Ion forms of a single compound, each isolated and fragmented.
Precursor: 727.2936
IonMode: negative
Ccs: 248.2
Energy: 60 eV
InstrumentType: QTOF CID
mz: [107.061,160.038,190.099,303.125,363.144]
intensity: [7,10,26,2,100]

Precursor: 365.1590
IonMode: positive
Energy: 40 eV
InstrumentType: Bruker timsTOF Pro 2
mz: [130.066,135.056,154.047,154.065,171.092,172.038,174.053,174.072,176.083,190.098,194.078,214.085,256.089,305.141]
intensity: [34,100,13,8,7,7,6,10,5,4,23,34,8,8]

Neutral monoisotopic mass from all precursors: 364.1504 from 727.2936 as [2M-H]-, 364.1517 from 365.1590 as [M+H]+.
Formula: C18H19F3N4O
Fragments: from the [M+H]+ precursor, 305.141 C18H17N4O+; 214.085 C11H11F3N+; 174.072 C11H9FN+; 172.038 C8H5F3N+; 135.056 C7H7N2O+
Smiles: O=C(NC1CCN(c2ccccc2C(F)(F)F)C1)c1n[nH]c2c1CCC2
Name: N-{1-[2-(trifluoromethyl)phenyl]pyrrolidin-3-yl}-1H,4H,5H,6H-cyclopenta[c]pyrazole-3-carboxamide
